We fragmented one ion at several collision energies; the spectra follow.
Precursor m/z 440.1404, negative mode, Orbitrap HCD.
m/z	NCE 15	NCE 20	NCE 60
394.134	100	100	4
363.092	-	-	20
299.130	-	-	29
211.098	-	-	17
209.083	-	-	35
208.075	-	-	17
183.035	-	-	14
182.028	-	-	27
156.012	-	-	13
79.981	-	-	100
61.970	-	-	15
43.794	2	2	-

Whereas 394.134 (C20H20N5O2S-) is the most intense fragment under gentle conditions, 79.981 (H2NO2S-) prevails under harsh ones.
adduct: [M+HCOO]-
fragments: 394.134 C20H20N5O2S-; 363.092 C19H15N4O2S-; 299.130 C19H15N4-; 211.098 C12H11N4-; 209.083 C12H9N4-; 182.028 C8H8NO2S-; 156.012 C6H6NO2S-; 79.981 H2NO2S-
formula: C20H21N5O2S
smiles: CC(Nc1nc(-c2cccnc2)nc2c1CCC2)c1cccc(S(N)(=O)=O)c1
